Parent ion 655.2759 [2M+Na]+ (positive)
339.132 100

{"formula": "C17H20N2O4", "fragments": "339.132 C17H20N2NaO4+", "rdbe": "9", "instrument": "Bruker timsTOF Pro 2", "collision_energy": "20 eV", "ccs": "247.8"}
